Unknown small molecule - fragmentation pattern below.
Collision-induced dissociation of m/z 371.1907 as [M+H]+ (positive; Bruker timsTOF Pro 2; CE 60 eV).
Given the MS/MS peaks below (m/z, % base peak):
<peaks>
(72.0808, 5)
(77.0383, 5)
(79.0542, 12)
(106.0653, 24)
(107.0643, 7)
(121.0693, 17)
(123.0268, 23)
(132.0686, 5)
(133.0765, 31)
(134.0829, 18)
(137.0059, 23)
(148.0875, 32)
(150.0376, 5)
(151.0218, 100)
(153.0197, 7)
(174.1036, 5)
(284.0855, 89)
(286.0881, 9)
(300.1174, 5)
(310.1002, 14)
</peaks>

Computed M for [M+H]+: 371.1907 - 1.0073 = 370.1834
Mass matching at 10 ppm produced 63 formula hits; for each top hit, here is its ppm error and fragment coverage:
C20H26N4OS +1.9 ppm, 92%
C15H21F3N8 -1.9 ppm, 82%
C12H22N10O4 +2.4 ppm, 80%
C18H31N2O2PS -2.6 ppm, 65%
C15H26F4N4S +5.4 ppm, 69%
m/z 123.0268 fits C20H26N4OS (as C7H7S+) and rules out C15H21F3N8.
C20H26N4OS explains the most fragment signal, so it is taken as the formula (+1.9 ppm, 10 rings plus double bonds).
How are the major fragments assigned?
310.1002 C17H16N3OS+, loss of C3H11N
284.0855 C15H14N3OS+, loss of C5H13N
151.0218 C8H7OS+, loss of C12H20N4
148.0875 C8H10N3+, loss of C12H17NOS
137.0059 C7H5OS+, loss of C13H22N4
134.0829 C8H10N2+, loss of C12H17N2OS
133.0765 C8H9N2+, loss of C12H18N2OS
123.0268 C7H7S+, loss of C13H20N4O
106.0653 C7H8N+, loss of C13H19N3OS
Matched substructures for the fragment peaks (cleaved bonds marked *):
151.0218 *C(=O)c1ccc(SC)cc1
137.0059 *Sc1ccc(C(*)=O)cc1
123.0268 *c1ccc(SC)cc1
The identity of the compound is CCN1CCN(c2ccc(CNC(=O)c3ccc(SC)cc3)cn2)CC1, formula C20H26N4OS.
